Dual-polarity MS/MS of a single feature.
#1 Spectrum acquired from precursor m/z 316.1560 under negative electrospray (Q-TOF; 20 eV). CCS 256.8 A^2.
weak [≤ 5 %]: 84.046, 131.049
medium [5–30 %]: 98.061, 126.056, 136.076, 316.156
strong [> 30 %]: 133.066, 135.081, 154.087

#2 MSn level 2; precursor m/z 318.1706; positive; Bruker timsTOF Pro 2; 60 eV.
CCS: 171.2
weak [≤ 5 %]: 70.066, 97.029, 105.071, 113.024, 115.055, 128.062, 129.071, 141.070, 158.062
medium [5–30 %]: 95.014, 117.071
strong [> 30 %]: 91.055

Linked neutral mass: 317.1633 from 316.1560 as [M-H]-, 317.1633 from 318.1706 as [M+H]+
formula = C18H23NO4
fragments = from the [M+H]+ precursor, 117.071 C9H9+, 113.024 C5H5O3+, 95.014 C5H3O2+, 91.055 C7H7+, 70.066 C4H8N+
smiles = O=C(O)C1(C(=O)N2CCC(OCCCc3ccccc3)C2)CC1
